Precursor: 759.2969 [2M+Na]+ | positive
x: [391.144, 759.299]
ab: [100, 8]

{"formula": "C21H21FN2O3", "instrument": "Bruker timsTOF Pro 2", "collision_energy": "20 eV", "ccs": "264.3"}
